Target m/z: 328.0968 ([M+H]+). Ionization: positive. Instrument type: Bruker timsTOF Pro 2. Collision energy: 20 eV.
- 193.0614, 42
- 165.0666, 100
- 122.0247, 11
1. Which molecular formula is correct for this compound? C13H17N3O5S
2. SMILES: CC(NC(=O)c1cccnc1O)C(=O)N1CCS(=O)(=O)CC1
